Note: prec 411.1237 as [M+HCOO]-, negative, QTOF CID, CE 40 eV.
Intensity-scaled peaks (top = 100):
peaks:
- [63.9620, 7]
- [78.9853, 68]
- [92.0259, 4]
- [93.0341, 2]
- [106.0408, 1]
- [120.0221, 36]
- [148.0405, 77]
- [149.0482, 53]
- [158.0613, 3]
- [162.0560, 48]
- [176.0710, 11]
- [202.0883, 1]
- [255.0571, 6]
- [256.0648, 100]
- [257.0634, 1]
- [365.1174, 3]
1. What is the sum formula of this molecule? C17H22N2O5S
2. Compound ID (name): 4-[(3,5-dimethyl-1,2-oxazol-4-yl)methoxy]-N-(3-methanesulfonylpropyl)benzamide
3. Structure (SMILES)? Cc1noc(C)c1COc1ccc(C(=O)NCCCS(C)(=O)=O)cc1
